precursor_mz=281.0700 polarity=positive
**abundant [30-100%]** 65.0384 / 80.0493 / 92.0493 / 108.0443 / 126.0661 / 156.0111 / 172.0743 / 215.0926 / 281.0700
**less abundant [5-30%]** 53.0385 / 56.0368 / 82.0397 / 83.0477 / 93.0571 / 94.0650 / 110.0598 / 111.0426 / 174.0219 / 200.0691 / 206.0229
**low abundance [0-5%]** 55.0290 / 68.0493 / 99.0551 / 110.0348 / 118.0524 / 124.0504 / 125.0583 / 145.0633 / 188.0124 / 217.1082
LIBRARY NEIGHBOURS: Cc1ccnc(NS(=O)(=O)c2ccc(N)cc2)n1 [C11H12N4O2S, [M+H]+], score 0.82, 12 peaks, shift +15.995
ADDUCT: [M+H]+
FORMULA: C11H12N4O3S
CLASS: Benzenesulfonamides
GROUPS: methoxy, aniline nitrogen, sulfonamide, benzene ring, pyrimidine
SMILES: COc1cnc(NS(=O)(=O)c2ccc(N)cc2)nc1
NAME: sulfameter
INSTRUMENT: Orbitrap ID-X, MSn scans merged into one pseudo-MS2
COLLISION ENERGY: NCE 20/30/40/60 merged
